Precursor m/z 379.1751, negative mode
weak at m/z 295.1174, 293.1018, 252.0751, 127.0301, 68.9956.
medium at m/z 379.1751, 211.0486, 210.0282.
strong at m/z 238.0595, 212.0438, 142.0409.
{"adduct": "[M-H]-", "neutral_mass": "380.1824", "formula": "C19H23F3N4O", "smiles": "FC(F)(F)c1nc(NC2CCN(CC3CCCO3)CC2)c2ccccc2n1", "instrument": "Orbitrap ID-X", "collision_energy": "60% (normalized)"}
